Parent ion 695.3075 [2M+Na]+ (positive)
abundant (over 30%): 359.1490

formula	C19H20N4O2
fragments	359.1490 C19H20N4NaO2+
instrument	Bruker timsTOF Pro 2
collision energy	40 eV
ccs	248.1
